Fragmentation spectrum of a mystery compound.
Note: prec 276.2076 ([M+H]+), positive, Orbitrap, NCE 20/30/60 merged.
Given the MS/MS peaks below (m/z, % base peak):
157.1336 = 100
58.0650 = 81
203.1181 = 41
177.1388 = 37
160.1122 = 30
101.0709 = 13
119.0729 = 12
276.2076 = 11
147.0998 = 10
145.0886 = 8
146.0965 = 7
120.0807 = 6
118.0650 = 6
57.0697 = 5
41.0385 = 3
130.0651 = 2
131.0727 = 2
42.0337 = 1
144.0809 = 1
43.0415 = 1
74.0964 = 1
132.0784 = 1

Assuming [M+H]+, what neutral mass results? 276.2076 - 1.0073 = 275.2003 Da.
The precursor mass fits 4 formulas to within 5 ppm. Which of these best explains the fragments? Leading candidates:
C16H25N3O +2.0 ppm, 97%
C13H26FN3O2 -2.1 ppm, 58%
C14H30NO2P -4.0 ppm, 25%
The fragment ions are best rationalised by C16H25N3O (delta +2.0 ppm, RDBE 6).
MS2 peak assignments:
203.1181 C12H15N2O+, loss of C4H11N
177.1388 C11H17N2+, loss of C5H9NO
160.1122 C11H14N+, loss of C5H12N2O
157.1336 C8H17N2O+, loss of C8H9N
146.0965 C10H12N+, loss of C6H14N2O
145.0886 C10H11N+, loss of C6H15N2O
119.0729 C8H9N+, loss of C8H17N2O
101.0709 C4H9N2O+, loss of C12H17N
58.0650 C3H8N+, loss of C13H18N2O
ID: c12ccccc1N(C(C)CNC(=O)NC(C)CC)CC2  FORMULA: C16H25N3O
Why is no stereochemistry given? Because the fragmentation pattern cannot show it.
